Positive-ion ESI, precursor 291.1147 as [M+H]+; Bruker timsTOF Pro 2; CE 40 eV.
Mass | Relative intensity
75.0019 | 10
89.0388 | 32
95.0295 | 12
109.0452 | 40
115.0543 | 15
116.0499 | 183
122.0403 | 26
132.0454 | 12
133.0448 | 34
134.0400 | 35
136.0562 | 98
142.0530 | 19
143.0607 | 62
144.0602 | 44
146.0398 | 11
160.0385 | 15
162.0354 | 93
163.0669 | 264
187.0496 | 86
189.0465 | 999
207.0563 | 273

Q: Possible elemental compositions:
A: C15H15FN2O3 (+2.6 ppm), C15H18ClF3 (+8.7 ppm), C10H13F3N6O (-9.9 ppm); 40 CHNOPSFCl formulas within 10 ppm
Q: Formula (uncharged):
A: C15H15FN2O3
Q: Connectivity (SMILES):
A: c1cccc(F)c1-c1n[nH]cc1C(=O)OC1CCOCC1
Q: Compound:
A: oxan-4-yl 3-(2-fluorophenyl)-1H-pyrazole-4-carboxylate
